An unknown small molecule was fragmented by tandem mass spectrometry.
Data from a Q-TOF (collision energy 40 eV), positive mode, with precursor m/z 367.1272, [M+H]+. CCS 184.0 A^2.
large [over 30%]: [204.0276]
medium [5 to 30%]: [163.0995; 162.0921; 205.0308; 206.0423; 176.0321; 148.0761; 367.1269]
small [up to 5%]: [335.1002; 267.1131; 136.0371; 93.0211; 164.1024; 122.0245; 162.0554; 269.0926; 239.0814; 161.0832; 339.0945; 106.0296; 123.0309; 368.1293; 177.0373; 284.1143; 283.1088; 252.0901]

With [M+H]+ as the ion type, we get M = 367.1272 - 1.0073 = 366.1199.
Formula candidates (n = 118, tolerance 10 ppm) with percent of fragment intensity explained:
C13H15FN8O4 -0.3 ppm, 99%
C11H17F3N8OS +0.3 ppm, 99%
C15H18F4N2O4 -0.9 ppm, 99%
C18H17F3N2O3 +2.2 ppm, 99%
C16H14N8O3 +2.8 ppm, 99%
Explained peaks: C18H17F3N2O3 ties C16H14N8O3. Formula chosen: C18H17F3N2O3 (+2.2 ppm, RDBE 10).
Interpretation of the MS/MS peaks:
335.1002 C17H14F3N2O2+, loss of methanol (CH4O)
206.0423 C8H7F3NO2+, loss of C10H11NO
204.0276 C8H5F3NO2+, loss of C10H13NO
176.0321 C7H5F3NO+, loss of C11H13NO2
163.0995 C10H13NO+, loss of C8H5F3NO2
148.0761 C9H10NO+, loss of C9H8F3NO2
Answer: 6-methoxy-1-[6-(2,2,2-trifluoroethoxy)pyridine-3-carbonyl]-1,2,3,4-tetrahydroquinoline; C18H17F3N2O3; c1cc2c(cc1OC)CCCN2C(=O)c1ccc(OCC(F)(F)F)nc1
